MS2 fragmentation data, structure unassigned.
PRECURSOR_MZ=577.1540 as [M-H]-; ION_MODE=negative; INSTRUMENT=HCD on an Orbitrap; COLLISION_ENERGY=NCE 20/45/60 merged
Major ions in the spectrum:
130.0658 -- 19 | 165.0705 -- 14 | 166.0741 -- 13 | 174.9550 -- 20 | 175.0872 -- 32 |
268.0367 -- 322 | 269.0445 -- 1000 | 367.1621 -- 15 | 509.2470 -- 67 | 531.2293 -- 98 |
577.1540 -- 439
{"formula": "C27H30O14", "smiles": "CC1OC(OC2C(Oc3cc(O)c4c(=O)cc(-c5ccc(O)cc5)oc4c3)OC(CO)C(O)C2O)C(O)C(O)C1O", "name": "Rhoifolin"}
